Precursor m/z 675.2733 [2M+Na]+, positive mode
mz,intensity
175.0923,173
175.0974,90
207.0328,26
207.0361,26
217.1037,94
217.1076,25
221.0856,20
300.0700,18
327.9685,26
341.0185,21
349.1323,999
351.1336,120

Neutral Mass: 326.1413
Formula: C14H22N4O3S
Rdbe: 6
Smiles: O=C(CS(=O)(=O)C1CCCC1)N1CCCC(n2cncn2)C1
Instrument: Bruker timsTOF Pro 2
Collision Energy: 60 eV
Ccs: 242.4
